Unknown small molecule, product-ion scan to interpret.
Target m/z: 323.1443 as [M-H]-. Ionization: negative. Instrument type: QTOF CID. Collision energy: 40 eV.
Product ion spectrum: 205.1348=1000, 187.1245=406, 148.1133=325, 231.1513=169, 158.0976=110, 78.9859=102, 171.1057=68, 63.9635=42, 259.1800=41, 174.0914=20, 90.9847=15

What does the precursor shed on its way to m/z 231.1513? C2H4O2S
Molecular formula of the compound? C16H24N2O3S
Ring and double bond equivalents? 6
Contained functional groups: amide, sulfone, tertiary amine, benzene ring
Assigned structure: CCc1cccc(CC)c1NC(=O)CN1CCS(=O)(=O)CC1
